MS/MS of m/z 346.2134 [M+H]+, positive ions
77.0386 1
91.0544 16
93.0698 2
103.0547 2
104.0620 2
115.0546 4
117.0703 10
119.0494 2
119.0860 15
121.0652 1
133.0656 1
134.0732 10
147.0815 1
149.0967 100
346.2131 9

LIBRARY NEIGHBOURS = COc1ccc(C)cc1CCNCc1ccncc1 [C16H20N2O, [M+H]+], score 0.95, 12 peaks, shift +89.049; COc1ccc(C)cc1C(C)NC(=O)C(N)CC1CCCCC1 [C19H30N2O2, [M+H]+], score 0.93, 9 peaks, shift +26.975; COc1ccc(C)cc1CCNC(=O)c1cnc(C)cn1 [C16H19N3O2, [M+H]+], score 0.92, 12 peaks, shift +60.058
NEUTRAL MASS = 345.2052
FORMULA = C19H27N3O3
FRAGMENTS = 149.0967 C10H13O+; 134.0732 C7H8N3+; 119.0860 C9H11+; 117.0703 C9H9+; 115.0546 C9H7+; 91.0544 C7H7+
DIAGNOSTIC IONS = 91.0544 = benzyl/tropylium
GROUPS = amide; lactam; methoxy; tertiary amine; benzene ring
SMILES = CCc1cc(OC)ccc1CN1CC(N2CC(C(=O)NC)CC2=O)C1
INSTRUMENT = Bruker timsTOF Pro 2
COLLISION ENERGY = 20/40/60 eV combined
CCS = 188.2
